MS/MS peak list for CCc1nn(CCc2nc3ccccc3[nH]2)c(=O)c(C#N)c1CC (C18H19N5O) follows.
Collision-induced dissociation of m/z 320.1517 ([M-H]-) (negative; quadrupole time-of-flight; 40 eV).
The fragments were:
176.0832:100[C9H10N3O-] 149.0719:31[C8H9N2O-] 147.0568:15[C8H7N2O-] 131.0610:14[C8H7N2-] 156.0572:7[C9H6N3-] 158.0727:6[C9H8N3-] 145.0395:4[C8H5N2O-] 184.0523:4 130.0532:3[C8H6N2-] 78.0342:3 160.0656:2 162.0804:2
